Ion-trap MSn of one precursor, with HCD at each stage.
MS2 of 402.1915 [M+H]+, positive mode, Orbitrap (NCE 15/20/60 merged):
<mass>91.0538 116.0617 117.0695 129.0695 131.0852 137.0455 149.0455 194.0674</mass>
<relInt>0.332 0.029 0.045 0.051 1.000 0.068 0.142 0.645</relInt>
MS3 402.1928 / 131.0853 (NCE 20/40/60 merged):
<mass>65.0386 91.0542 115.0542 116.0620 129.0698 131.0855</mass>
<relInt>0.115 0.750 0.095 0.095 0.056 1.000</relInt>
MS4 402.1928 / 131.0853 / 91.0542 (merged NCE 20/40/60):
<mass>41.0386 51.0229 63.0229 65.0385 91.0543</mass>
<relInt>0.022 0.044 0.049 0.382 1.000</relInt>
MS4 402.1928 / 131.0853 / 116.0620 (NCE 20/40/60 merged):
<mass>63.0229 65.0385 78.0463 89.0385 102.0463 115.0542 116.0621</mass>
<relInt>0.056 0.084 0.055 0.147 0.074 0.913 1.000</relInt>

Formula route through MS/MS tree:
C23H24N5O2+, minus C13H13N5O2 gives C10H11+, minus C3H4 gives C7H7+
C23H24N5O2+, minus C13H13N5O2 gives C10H11+, minus CH3 gives C9H8+
Formula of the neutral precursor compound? C23H23N5O2. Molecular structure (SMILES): O=C(Cn1ncc2c(=O)[nH]cnc21)NC(CCCc1ccccc1)c1ccccc1.
